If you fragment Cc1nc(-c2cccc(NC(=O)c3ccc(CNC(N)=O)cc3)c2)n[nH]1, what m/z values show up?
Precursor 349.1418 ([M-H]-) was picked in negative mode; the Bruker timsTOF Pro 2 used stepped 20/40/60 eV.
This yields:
ProductMz  Abund  label
156.056  6  C9H6N3-
157.041  2  C9H5N2O-
172.075  4
173.083  9  C9H9N4-
199.063  40  C10H7N4O-
261.114  4  C16H13N4-
277.110  8  C16H13N4O-
278.128  3
289.110  5  C17H13N4O-
290.117  2  C17H14N4O-
304.121  4  C17H14N5O-
306.137  99  C17H16N5O-
332.116  100  C18H14N5O2-
349.143  22  C18H17N6O2-
CCS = 179.8
